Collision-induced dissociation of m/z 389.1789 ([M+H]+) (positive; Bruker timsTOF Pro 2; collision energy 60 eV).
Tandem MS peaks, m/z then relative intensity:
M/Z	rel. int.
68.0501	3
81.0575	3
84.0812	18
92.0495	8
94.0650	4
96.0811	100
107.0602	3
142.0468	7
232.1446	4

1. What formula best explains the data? C20H22F2N4O2
2. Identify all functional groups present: amide, tertiary amine, benzene ring, pyridine, piperidine, aryl fluoride
3. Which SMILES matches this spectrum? O=C(CN1CCCCC1C(=O)Nc1cc(F)cc(F)c1)NCc1cccnc1
4. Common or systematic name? N-(3,5-difluorophenyl)-1-({[(pyridin-3-yl)methyl]carbamoyl}methyl)piperidine-2-carboxamide
